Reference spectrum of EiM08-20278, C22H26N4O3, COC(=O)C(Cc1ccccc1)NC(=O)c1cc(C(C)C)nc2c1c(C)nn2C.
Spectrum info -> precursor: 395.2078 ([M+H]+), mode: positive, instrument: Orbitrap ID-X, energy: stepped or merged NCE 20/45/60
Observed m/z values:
[(395.2076;100) | (189.1261;80) | (335.1866;46) | (307.1918;36) | (174.1027;16) | (280.1809;13) | (188.1183;13) | (216.1132;7)]
